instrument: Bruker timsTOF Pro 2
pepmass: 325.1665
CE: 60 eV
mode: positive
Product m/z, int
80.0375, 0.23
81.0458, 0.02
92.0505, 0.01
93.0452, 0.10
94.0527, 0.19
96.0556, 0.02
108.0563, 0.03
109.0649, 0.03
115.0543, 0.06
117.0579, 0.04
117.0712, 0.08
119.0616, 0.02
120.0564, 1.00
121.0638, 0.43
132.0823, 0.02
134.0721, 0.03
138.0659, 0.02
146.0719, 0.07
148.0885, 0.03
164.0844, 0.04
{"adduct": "[M+H]+", "formula": "C18H20N4O2", "smiles": "CC1c2ccccc2CN1C(=O)C1CC(O)CN1c1ccncn1"}
